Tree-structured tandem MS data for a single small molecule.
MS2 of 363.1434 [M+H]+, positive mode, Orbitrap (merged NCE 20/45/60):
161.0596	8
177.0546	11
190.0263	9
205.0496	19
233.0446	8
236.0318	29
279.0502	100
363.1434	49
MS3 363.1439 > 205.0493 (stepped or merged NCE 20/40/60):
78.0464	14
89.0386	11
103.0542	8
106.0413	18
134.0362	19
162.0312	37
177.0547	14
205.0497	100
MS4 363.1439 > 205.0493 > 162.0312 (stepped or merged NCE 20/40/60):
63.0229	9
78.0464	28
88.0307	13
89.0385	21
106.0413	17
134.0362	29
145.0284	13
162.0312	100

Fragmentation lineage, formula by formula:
C19H23O7+ -(C8H14O3)-> C11H9O4+ -(C2H3O)-> C9H6O3+
1. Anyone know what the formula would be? C19H22O7
2. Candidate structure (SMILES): CCCCCCOC(=O)c1cc(=O)c(O)c2c(O)c(O)c(OC)cc2c1
3. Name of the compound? CU-CPT22
